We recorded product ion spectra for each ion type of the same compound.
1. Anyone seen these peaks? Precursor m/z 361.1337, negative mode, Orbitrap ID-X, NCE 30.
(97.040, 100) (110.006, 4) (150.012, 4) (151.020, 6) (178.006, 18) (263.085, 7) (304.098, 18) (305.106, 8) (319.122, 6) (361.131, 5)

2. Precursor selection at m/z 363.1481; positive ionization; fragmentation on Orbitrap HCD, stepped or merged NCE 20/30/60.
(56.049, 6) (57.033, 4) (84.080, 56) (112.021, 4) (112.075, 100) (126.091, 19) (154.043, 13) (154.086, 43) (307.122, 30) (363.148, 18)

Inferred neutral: 362.1410 from 361.1337 as [M-H]-, 362.1408 from 363.1481 as [M+H]+
MolecularFormula: C17H22N4O3S. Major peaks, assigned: from the [M-H]- precursor, 263.085 C13H15N2O2S-. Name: 1-ACETYL-N-[5-(5-ETHYL-1,3,4-OXADIAZOL-2-YL)-2-METHYLTHIOPHEN-3-YL]PIPERIDINE-4-CARBOXAMIDE. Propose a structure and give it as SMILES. CCc1nnc(-c2cc(NC(=O)C3CCN(C(C)=O)CC3)c(C)s2)o1.
